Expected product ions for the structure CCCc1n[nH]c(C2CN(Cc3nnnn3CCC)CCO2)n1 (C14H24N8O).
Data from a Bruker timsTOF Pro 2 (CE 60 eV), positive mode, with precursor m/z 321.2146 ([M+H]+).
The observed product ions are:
strong (>30%): 109.064 138.103
medium (5-30%): 84.045 96.056 98.061 112.088 181.145
weak (<5%): 70.065 124.088 126.103 133.064 136.087
CCS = 176.8
